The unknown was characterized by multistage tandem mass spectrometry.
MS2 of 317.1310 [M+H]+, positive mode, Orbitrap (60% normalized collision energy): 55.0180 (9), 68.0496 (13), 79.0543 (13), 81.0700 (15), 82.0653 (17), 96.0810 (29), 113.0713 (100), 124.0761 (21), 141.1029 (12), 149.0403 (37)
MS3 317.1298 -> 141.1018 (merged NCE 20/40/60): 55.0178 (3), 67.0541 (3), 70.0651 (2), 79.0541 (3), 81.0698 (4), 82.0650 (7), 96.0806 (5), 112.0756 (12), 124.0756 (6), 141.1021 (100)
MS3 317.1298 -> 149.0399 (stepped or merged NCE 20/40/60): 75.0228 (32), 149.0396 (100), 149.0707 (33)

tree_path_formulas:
C17H18FN2O3+ -(C10H5FO2)-> C7H13N2O+
C17H18FN2O3+ -(C8H12N2O2)-> C9H6FO+
formula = C17H17FN2O3
smiles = C12(CCN(C(=O)Cc3coc4cc(F)ccc34)C1)CNC(=O)C2
